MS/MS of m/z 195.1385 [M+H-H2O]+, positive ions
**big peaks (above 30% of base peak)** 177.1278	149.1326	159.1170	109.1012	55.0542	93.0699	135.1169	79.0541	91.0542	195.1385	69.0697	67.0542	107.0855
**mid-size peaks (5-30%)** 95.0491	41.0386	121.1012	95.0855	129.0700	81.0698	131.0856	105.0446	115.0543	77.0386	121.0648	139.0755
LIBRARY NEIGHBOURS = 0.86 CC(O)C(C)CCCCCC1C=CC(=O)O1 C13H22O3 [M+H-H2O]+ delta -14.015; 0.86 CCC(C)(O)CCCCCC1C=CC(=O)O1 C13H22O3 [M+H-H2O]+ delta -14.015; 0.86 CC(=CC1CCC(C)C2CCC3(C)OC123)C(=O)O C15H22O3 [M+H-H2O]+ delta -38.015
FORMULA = C12H20O3
FRAGMENTS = 177.1278 C12H17O+; 159.1170 C12H15+; 149.1326 C11H17+; 135.1169 C10H15+; 109.1012 C8H13+; 93.0699 C7H9+; 79.0541 C6H7+; 55.0542 C4H7+
NEUTRAL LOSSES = H2O (water) to 177.1278, H4O2 (two waters) to 159.1170, CH2O2 (formic acid (or H2O + CO)) to 149.1326
GROUPS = lactone; alcohol
SMILES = CC(C)(O)CCCCCC1C=CC(=O)O1
NAME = 5-(6-Methyl-6-hydroxyheptyl)furan-2(5H)-one
MAIN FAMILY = Streptomycetaceae
INSTRUMENT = Orbitrap ID-X, MSn scans merged into one pseudo-MS2
COLLISION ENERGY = stepped or merged NCE 15/20/40/60
